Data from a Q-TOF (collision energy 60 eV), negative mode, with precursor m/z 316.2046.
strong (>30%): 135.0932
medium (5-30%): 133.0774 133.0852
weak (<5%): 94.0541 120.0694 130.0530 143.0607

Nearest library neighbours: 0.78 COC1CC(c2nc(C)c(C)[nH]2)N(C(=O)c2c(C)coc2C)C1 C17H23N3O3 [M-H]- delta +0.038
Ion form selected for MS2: [M-H]-
What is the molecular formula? C18H27N3O2
Q: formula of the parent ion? C18H26N3O2-
Key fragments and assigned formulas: 143.0607 C9H7N2-; 135.0932 C8H11N2-; 133.0774 C8H9N2-; 120.0694 C7H8N2-
Structure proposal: c1(C)nc(C2CC(OC)CN2C(=O)C(C)=C2CCCC2)[nH]c1C
What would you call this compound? 2-cyclopentylidene-1-[(2S,4R)-2-(4,5-dimethyl-1H-imidazol-2-yl)-4-methoxypyrrolidin-1-yl]propan-1-one
